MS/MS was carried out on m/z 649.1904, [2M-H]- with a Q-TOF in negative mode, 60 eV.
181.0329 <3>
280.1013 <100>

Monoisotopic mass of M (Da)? 325.0984
Anyone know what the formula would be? C15H19NO5S
Determine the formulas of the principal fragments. 280.1013 C14H18NO3S-
Structure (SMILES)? O=C(O)CC1COCCN1S(=O)(=O)c1ccc2c(c1)CCC2
